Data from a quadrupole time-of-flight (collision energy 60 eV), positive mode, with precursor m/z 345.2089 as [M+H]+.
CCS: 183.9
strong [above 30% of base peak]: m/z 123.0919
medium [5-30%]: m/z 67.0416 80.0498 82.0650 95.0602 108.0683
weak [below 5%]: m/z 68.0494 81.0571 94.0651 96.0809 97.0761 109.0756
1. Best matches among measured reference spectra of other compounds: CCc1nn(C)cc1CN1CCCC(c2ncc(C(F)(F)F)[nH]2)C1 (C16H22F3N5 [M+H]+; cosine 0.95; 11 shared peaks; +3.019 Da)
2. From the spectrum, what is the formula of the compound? C19H25FN4O
3. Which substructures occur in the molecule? amide, tertiary amine, benzene ring, piperidine, pyrazole, aryl fluoride
4. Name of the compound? N-{1-[(3-ethyl-1-methyl-1H-pyrazol-4-yl)methyl]piperidin-4-yl}-2-fluorobenzamide
5. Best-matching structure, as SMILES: CCc1nn(C)cc1CN1CCC(NC(=O)c2ccccc2F)CC1
